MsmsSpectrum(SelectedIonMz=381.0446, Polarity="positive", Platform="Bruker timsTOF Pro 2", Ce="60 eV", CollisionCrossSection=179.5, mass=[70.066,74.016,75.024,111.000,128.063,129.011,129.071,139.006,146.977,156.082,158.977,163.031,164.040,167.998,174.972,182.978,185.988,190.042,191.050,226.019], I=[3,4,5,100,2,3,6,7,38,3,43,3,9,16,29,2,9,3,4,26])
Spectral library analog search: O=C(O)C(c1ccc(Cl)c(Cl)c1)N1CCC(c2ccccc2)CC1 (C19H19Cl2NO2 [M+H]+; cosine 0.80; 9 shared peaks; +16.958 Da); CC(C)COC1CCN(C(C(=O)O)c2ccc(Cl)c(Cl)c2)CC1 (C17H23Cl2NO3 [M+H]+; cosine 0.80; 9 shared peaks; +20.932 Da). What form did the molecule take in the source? [M+H]+. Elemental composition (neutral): C14H18Cl2N2O4S. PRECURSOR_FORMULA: C14H19Cl2N2O4S+. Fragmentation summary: 226.019 C11H10Cl2N+, 185.988 C8H6Cl2N+, 111.000 C6H4Cl+, 75.024 C6H3+, 74.016 C6H2+, 70.066 C4H8N+. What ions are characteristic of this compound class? 70.066 = pyrrolinium (proline/pyrrolidine immonium). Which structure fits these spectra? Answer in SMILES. CCNS(=O)(=O)C1CCN(C(C(=O)O)c2cccc(Cl)c2Cl)C1. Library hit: 2-(2,3-dichlorophenyl)-2-[3-(ethylsulfamoyl)pyrrolidin-1-yl]acetic acid.
